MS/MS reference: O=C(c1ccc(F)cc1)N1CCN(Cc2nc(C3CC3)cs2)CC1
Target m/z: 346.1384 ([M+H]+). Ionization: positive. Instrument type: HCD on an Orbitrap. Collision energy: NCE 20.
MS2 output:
[123.0243, 2] (C7H4FO+)
[138.0371, 65] (C7H8NS+)
[221.1085, 43] (C12H14FN2O+)
[304.0892, 13]
[346.1380, 100] (C18H21FN3OS+)
